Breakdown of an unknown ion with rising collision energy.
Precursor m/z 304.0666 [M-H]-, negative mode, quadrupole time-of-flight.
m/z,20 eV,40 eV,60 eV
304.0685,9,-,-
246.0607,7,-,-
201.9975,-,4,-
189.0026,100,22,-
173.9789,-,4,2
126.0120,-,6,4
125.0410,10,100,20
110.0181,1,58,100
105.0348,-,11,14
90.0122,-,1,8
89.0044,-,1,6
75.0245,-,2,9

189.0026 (C7H6FO3S-) rules the low-energy spectrum, and 110.0181 (C6H3FO-) rules the high-energy one.
fragments: 189.0026 C7H6FO3S-; 125.0410 C7H6FO-; 110.0181 C6H3FO-; 105.0348 C7H5O-
formula: C12H16FNO5S
smiles: CCCN(CC(=O)O)S(=O)(=O)c1ccc(OC)c(F)c1
